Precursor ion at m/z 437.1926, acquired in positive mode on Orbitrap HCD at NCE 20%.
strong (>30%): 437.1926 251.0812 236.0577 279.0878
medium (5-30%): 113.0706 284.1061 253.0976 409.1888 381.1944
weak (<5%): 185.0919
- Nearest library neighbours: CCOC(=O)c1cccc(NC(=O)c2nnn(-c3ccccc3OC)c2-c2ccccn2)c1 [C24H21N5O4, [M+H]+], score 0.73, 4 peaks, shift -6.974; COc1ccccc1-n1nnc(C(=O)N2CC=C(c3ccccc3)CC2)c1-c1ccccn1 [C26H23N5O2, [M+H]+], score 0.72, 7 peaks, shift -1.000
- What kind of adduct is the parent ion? [M+H]+
- Best-fit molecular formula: C22H24N6O4
- The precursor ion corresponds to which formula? C22H25N6O4+
- Notes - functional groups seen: amide; methoxy; carbamate; benzene ring; pyridine; piperazine
- Give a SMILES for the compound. CCOC(=O)N1CCN(C(=O)c2nnn(-c3ccccc3OC)c2-c2ccccn2)CC1
